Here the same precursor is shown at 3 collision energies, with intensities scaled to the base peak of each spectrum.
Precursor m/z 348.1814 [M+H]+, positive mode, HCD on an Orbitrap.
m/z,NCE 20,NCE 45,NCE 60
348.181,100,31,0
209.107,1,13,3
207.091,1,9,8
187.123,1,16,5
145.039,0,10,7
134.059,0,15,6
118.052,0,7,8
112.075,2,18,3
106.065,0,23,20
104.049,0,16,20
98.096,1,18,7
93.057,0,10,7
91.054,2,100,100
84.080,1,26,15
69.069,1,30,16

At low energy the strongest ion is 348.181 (C20H22N5O+), but at high energy 91.054 (C7H7+) outgrows it.
Major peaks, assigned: 112.075 C6H10NO+, 91.054 C7H7+, 84.080 C5H10N+, 69.069 C5H9+. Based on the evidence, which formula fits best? C20H21N5O. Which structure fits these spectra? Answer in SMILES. O=C(c1nnn(Cc2ccccc2)c1-c1ccncc1)N1CCCCC1.
